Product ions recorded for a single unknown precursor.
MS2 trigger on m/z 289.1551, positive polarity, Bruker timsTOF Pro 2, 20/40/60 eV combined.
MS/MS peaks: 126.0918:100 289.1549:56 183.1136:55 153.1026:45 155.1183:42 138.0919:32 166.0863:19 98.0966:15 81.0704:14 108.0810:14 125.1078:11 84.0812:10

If [M+H-H2O]+ is correct, the neutral compound is 289.1551 + 17.0033 = 306.1584 Da.
Mass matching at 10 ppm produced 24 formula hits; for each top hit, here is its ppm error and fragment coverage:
C9H22N8O2S -0.8 ppm, 100%
C16H22N2O4 +1.4 ppm, 100%
C13H23FN2O5 -2.3 ppm, 100%
Fragment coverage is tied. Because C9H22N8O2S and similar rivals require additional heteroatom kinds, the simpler C16H22N2O4 is chosen (+1.4 ppm; RDBE 7).
How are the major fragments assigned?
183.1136 C9H15N2O2+, loss of C7H6O
166.0863 C9H12NO2+, loss of C7H9NO
155.1183 C8H15N2O+, loss of C8H6O2
153.1026 C8H13N2O+, loss of C8H8O2
138.0919 C8H12NO+, loss of C8H9NO2
126.0918 C7H12NO+, loss of C9H9NO2
108.0810 C7H10N+, loss of C9H11NO3
98.0966 C6H12N+, loss of C10H9NO3
81.0704 C6H9+, loss of C10H12N2O3
Annotation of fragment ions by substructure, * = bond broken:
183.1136 *CC(=O)NC1CCC(=O)NC1(C)C
166.0863 *Cc1ccc(OCC(=O)N*)cc1
126.0918 *C1CCC(=O)NC1(C)C
The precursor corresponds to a C16H22N2O4 species with structure CC1(C)NC(=O)CCC1NC(=O)COc1ccc(CO)cc1.
